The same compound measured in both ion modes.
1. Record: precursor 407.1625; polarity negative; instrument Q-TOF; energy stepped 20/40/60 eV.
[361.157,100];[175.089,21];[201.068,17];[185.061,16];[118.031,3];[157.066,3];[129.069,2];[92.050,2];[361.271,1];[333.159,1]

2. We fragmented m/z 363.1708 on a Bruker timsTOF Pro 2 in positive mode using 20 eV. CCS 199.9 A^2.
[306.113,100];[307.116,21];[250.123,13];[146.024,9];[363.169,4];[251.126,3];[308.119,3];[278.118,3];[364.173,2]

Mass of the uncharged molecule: 362.1643 from 407.1625 as [M+HCOO]-, 362.1635 from 363.1708 as [M+H]+.
FORMULA	C22H22N2O3
FRAGMENTS	from the [M+H]+ precursor, 306.113 C19H16NO3+; 250.123 C17H16NO+; 146.024 C8H4NO2+
SMILES	Cc1ccc2c(CC(=O)Nc3cccc(C(=O)NC4CC4)c3)coc2c1C
